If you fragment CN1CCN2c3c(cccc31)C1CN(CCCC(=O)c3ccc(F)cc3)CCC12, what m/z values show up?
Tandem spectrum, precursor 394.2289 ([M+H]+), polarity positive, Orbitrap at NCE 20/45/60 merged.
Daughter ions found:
{"peaks": [[123.0238, 100, "C7H4FO+"], [165.0708, 99, "C10H10FO+"], [185.1072, 6, "C12H13N2+"], [187.1227, 5, "C12H15N2+"], [201.1255, 6, "C12H15N3+"], [213.1385, 4, "C14H17N2+"], [394.2285, 37, "C24H29FN3O+"]]}
